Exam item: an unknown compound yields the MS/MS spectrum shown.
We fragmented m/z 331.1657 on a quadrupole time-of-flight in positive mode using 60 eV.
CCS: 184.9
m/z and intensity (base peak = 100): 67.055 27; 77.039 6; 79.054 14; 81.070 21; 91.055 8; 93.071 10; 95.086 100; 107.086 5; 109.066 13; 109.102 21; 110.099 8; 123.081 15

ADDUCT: [M+H]+
PRECURSOR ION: C18H23N2O4+
DIAGNOSTIC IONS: 77.039 = phenyl
FORMULA: C18H22N2O4
GROUPS: amide, imide, methoxy, benzene ring
SMILES: COc1cccc(NC(=O)CN2C(=O)CC3(CCCCC3)C2=O)c1
